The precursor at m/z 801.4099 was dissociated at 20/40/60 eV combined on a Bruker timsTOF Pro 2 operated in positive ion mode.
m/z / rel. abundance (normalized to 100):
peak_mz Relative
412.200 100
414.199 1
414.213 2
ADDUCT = [2M+Na]+
NEUTRAL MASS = 389.2103
FORMULA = C24H27N3O2
FRAGMENTS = 412.200 C24H27N3NaO2+
RDBE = 13
